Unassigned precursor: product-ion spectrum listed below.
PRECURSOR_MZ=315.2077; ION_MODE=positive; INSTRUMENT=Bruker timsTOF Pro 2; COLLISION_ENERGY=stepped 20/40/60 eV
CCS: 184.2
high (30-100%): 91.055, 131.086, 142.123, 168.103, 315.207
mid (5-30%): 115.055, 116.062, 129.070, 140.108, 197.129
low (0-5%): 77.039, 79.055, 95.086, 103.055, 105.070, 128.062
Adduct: [M+H]+
Formula: C19H26N2O2
Smiles: O=C(NCc1ccc(C2CC2)cc1)N1CCC(C2CCOC2)C1
